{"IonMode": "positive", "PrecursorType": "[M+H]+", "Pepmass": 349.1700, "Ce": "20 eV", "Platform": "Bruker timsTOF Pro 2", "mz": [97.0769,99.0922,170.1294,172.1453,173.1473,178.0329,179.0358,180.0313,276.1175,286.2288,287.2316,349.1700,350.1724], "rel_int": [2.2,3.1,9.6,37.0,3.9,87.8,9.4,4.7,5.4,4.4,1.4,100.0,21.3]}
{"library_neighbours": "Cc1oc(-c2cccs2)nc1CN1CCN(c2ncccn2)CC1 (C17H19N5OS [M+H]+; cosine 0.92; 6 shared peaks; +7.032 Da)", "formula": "C17H24N4O2S", "precursor_ion": "C17H25N4O2S+", "fragments": "276.1175 C14H18N3OS+, 178.0329 C9H8NOS+, 172.1453 C8H18N3O+, 170.1294 C8H16N3O+, 99.0922 C5H11N2+", "rdbe": "8", "groups": "amide, tertiary amine, piperazine, thiophene", "smiles": "CCNC(=O)CN1CCN(Cc2nc(-c3ccsc3)oc2C)CC1", "name": "N-ethyl-2-(4-{[5-methyl-2-(thiophen-3-yl)-1,3-oxazol-4-yl]methyl}piperazin-1-yl)acetamide"}
